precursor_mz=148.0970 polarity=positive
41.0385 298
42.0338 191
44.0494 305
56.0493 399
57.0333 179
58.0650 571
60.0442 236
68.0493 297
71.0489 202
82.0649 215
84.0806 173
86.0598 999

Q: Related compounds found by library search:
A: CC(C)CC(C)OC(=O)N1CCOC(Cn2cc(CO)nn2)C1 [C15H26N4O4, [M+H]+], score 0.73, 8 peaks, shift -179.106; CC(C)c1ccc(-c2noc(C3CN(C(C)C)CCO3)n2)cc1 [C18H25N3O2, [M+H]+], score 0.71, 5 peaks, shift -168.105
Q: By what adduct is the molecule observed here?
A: [M+H]+
Q: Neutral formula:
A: C6H13NO3
Q: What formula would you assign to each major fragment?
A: 86.0598 C4H8NO+; 58.0650 C3H8N+; 56.0493 C3H6N+
Q: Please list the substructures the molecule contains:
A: alcohol; secondary amine; piperidine
Q: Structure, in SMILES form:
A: OCC1NCCC(O)C1O
Q: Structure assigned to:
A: Fagomine
Q: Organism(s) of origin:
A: Morus alba, Castanospermum australe, among others
Q: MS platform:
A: Orbitrap ID-X
Q: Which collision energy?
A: NCE 60
